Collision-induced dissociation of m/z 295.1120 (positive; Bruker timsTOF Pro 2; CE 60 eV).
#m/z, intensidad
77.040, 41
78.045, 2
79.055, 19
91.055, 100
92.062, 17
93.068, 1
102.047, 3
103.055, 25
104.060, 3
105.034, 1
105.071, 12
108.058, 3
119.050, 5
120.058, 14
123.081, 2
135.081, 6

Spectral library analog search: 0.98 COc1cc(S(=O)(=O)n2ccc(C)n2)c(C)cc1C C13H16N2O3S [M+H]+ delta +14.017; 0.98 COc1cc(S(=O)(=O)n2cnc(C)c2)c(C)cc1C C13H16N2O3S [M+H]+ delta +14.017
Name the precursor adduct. [M+H]+
Which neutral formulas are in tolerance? C14H15F5O (+1.4 ppm), C14H18N2O3S (+3.1 ppm), C8H19N6O2PS (+6.6 ppm); 38 CHNOPSFCl formulas within 10 ppm
What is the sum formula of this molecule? C14H18N2O3S
Peak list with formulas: 120.058 C8H8O+, 105.071 C8H9+, 103.055 C8H7+, 91.055 C7H7+, 77.040 C6H5+
Are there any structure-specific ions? 77.040 = phenyl
What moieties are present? methoxy; benzene ring; pyrazole
Suggested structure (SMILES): COc1cc(C)c(S(=O)(=O)n2nc(C)cc2C)cc1C
